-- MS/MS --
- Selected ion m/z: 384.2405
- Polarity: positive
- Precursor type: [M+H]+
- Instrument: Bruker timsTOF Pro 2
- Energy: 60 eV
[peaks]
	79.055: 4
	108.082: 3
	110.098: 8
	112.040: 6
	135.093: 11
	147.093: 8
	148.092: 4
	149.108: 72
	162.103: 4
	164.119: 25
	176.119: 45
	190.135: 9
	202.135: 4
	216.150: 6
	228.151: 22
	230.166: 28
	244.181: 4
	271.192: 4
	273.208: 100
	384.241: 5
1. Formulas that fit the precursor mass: C19H34N3O3P (-1.4 ppm), C13H31ClFN9O (+2.1 ppm), C21H29N5O2 (+2.9 ppm), C17H34FNO7 (+3.4 ppm), C18H35F2NO3S (+6.9 ppm); 35 CHNOPSFCl formulas within 10 ppm
2. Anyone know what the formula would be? C21H29N5O2
3. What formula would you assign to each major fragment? 273.208 C16H25N4+, 230.166 C14H20N3+, 176.119 C10H14N3+, 164.119 C9H14N3+, 149.108 C9H13N2+
4. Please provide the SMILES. Cc1nc2c(c(N3CC4CN(C(=O)C5CCNC5=O)CC4(C)C3)n1)CCCC2
